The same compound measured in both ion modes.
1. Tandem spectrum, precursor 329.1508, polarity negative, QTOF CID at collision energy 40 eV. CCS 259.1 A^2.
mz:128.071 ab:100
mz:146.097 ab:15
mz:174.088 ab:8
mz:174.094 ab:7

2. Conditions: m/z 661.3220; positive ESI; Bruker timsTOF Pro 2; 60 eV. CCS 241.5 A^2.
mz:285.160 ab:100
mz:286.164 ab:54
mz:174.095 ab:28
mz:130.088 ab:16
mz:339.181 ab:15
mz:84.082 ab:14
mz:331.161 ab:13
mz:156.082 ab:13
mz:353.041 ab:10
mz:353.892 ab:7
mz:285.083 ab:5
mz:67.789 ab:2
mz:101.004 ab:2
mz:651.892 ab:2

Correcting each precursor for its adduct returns 330.1581 from 329.1508 as [M-H]-, 330.1574 from 661.3220 as [2M+H]+.
Assigned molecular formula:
C18H22N2O4
Top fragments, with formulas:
from the [2M+H]+ precursor, 285.160 C17H21N2O2+; 156.082 C11H10N+; 130.088 C6H12NO2+; 84.082 C5H10N+
Candidate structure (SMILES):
Cc1ccc(N2CCC(C(=O)N3CCC(C)(C(=O)O)C3)C2=O)cc1
